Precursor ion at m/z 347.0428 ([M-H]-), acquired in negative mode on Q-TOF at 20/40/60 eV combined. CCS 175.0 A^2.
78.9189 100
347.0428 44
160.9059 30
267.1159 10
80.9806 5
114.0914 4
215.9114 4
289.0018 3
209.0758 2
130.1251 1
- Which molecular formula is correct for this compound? C13H21BrN2O2S
- Major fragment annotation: 267.1159 C13H19N2O2S-, 215.9114 C6H3BrNOS-, 160.9059 C4H2BrS-, 114.0914 C6H12NO-, 80.9806 C4HS-, 78.9189 Br-
- Motif-indicating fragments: 78.9189 = bromide
- Elucidated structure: CC(C)N(CC(C)(C)O)C(=O)NCc1ccc(Br)s1
